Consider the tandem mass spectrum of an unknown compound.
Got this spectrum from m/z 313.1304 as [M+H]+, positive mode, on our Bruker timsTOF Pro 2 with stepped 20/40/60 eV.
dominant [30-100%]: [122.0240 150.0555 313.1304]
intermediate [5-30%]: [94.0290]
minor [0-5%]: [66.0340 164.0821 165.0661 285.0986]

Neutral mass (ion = [M+H]+): 313.1304 - 1.0073 = 312.1231 Da.
Formula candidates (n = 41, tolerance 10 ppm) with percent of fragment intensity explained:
C9H16N10OS +0.6 ppm, 100%
C13H17FN4O4 -0.8 ppm, 100%
C14H21N2O4P -2.5 ppm, 100%
C16H16N4O3 +2.8 ppm, 100%
C15H21ClN2O3 -3.0 ppm, 100%
Result: C16H16N4O3 (+2.8 ppm, RDBE 11). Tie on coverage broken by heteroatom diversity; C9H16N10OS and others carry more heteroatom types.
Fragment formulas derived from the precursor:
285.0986 C14H13N4O3+, loss of ethylene (C2H4)
165.0661 C8H9N2O2+, loss of C8H8N2O
164.0821 C8H10N3O+, loss of C8H7NO2
150.0555 C8H8NO2+, loss of C8H9N3O
122.0240 C6H4NO2+, loss of C10H13N3O
94.0290 C5H4NO+, loss of C11H13N3O2
66.0340 C4H4N+, loss of C12H13N3O3
Fragment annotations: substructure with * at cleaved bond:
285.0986 *Oc1ccc(C(=O)Nc2cc(-c3ccco3)nn2C)cn1
165.0661 *NC(=O)c1ccc(OCC)nc1
164.0821 *Nc1cc(-c2ccco2)nn1C
150.0555 *C(=O)c1ccc(OCC)nc1
We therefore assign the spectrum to CCOc1ccc(C(=O)Nc2cc(-c3ccco3)nn2C)cn1, a compound of formula C16H16N4O3.
